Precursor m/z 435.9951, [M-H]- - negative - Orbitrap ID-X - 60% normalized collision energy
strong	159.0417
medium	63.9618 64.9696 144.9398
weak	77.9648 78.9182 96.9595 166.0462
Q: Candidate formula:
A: C15H15BrF3N3O2S
Q: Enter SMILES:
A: O=S(=O)(Cc1ccc(C(F)(F)F)cc1)N1CC(Cn2cc(Br)cn2)C1
